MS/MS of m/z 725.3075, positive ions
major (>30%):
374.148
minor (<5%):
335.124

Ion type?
[2M+Na]+
Anyone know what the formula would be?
C20H21N3O3
Product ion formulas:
374.148 C20H21N3NaO3+
Instrument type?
Bruker timsTOF Pro 2
Which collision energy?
stepped 20/40/60 eV
CCS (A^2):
256.9
